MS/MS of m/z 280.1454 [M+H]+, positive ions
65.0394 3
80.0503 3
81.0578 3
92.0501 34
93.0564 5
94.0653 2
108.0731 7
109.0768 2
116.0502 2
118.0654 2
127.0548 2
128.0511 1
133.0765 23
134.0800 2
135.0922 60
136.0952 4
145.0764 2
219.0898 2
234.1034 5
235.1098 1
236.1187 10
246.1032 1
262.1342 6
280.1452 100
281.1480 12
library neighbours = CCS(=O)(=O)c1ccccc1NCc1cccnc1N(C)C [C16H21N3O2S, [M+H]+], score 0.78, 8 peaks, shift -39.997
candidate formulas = C16H22ClNO (-3.1 ppm), C17H17N3O (+3.4 ppm), C9H18F5N3O (+4.0 ppm); 15 CHNOPSFCl formulas within 10 ppm
formula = C17H17N3O
neutral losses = H2O (water) to 262.1342
smiles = Cc1cccc(N2CCOC(c3cccc(C#N)c3)C2)n1
instrument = Bruker timsTOF Pro 2
collision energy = 20/40/60 eV combined
ccs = 171.1
